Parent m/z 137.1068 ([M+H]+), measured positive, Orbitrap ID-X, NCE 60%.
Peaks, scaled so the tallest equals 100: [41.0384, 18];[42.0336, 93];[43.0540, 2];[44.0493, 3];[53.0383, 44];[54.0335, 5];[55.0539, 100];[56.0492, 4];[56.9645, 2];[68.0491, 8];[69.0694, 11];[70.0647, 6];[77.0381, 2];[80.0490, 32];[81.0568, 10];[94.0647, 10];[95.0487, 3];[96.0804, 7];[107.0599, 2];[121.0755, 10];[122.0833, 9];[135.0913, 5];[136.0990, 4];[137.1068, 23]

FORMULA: C8H12N2
SMILES: Cc1nc(C)c(C)nc1C
NAME: 2,3,5,6-Tetramethylpyrazine
REPORTED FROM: Ephedra sinica, Ligusticum striatum, among others
